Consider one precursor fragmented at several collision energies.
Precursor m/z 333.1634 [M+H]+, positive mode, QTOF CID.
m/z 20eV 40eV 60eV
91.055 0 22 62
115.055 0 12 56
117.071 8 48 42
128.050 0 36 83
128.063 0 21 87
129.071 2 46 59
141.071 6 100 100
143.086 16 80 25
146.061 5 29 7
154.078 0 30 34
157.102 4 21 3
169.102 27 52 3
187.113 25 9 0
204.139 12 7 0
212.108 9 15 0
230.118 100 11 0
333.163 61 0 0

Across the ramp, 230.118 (C14H16NO2+) is the base peak at the low end and 141.071 (C11H9+) at the high end.
For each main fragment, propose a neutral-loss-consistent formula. 230.118 C14H16NO2+, 212.108 C14H14NO+, 204.139 C13H18NO+, 187.113 C13H15O+, 169.102 C13H13+, 157.102 C12H13+, 154.078 C12H10+, 146.061 C9H8NO+. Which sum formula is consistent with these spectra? C18H24N2O2S. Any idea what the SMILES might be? O=C(NC1CCSC1)N1CC(c2ccccc2)C2COCCC21. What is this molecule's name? 3-phenyl-N-(thiolan-3-yl)-octahydropyrano[4,3-b]pyrrole-1-carboxamide.
